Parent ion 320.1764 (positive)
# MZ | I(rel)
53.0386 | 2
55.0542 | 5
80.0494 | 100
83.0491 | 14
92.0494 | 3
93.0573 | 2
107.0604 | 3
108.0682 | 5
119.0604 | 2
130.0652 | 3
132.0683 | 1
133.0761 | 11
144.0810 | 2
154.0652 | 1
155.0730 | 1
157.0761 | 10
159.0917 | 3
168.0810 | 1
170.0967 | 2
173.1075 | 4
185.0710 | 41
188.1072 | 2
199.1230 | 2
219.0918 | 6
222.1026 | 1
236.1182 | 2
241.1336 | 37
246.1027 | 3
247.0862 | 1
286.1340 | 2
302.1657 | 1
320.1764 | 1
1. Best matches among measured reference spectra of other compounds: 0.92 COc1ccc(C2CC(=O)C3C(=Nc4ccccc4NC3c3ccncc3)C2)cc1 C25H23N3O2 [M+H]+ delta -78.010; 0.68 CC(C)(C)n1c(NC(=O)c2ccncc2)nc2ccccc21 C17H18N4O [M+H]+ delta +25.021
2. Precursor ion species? [M+H]+
3. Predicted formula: C20H21N3O
4. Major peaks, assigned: 241.1336 C15H17N2O+; 185.0710 C11H9N2O+; 80.0494 C5H6N+
5. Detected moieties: ketone, aniline nitrogen, benzene ring, pyridine
6. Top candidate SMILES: CC1(C)CC(=O)C2=C(C1)Nc1ccccc1NC2c1ccccn1
7. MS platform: Orbitrap ID-X
8. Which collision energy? NCE 60%
